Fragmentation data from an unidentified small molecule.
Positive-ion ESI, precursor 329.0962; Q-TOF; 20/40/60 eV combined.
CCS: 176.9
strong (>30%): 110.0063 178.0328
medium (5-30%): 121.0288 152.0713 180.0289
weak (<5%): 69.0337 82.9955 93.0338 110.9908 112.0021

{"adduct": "[M+H]+", "neutral_mass": "328.0882", "formula": "C17H16N2O3S", "groups": "amide, benzene ring, thiophene", "smiles": "CNC(=O)c1ccc(OCc2nc(-c3cccs3)oc2C)cc1"}
